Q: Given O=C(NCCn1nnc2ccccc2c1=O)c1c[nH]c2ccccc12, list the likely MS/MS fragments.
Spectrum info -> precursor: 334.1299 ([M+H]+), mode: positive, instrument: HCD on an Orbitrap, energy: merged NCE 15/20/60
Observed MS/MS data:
large:
144.0444 [C9H6NO+] 163.0866 186.1026 187.0866 [C11H11N2O+]
medium:
44.0495 [C2H6N+] 116.0494 [C8H6N+] 143.0604 [C9H7N2+] 263.0817
